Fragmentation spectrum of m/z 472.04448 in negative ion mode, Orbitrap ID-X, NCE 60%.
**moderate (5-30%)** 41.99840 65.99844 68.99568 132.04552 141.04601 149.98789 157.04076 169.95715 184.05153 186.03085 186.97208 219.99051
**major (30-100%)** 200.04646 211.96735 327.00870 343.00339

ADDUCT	[M-H]-
FORMULA	C20H16Cl2F3N3O3
PRECURSOR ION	C20H15Cl2F3N3O3-
SMILES	CON=CNC(=O)c1ccc(C2=NOC(c3cc(Cl)cc(Cl)c3)(C(F)(F)F)C2)cc1C
NAME	Fluxametamide
